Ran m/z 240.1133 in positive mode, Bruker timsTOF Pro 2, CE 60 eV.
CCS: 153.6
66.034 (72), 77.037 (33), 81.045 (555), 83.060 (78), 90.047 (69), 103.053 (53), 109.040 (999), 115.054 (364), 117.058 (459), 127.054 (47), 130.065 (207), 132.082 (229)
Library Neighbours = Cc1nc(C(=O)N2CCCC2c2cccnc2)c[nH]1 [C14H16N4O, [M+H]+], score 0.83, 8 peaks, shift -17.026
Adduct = [M+H-NH3]+
Formula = C14H16N4O
Diagnostic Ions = 77.037 = phenyl
Smiles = Cc1nc(C(=O)NC2Cc3ccccc3C2N)c[nH]1
Name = N-[(1R,2R)-1-amino-2,3-dihydro-1H-inden-2-yl]-2-methyl-1H-imidazole-4-carboxamide
